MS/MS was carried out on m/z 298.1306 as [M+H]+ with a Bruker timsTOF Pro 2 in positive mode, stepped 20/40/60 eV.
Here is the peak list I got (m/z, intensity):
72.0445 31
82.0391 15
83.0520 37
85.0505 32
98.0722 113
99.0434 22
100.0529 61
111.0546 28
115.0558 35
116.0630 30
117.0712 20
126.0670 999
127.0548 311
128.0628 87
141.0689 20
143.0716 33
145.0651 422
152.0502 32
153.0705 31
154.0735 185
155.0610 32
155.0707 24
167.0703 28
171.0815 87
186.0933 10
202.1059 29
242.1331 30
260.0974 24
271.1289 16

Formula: C15H15N5O2
Fragments: 171.0815 C12H11O+; 154.0735 C5H8N5O+; 145.0651 C10H9O+; 128.0628 C10H8+; 127.0548 C10H7+; 115.0558 C9H7+; 85.0505 C2H5N4+; 72.0445 C3H6NO+
Groups: amide; benzene ring
Smiles: O=C(Cn1cnnn1)NCCOc1cccc2ccccc12
Name: N-[2-(naphthalen-1-yloxy)ethyl]-2-(1H-1,2,3,4-tetrazol-1-yl)acetamide
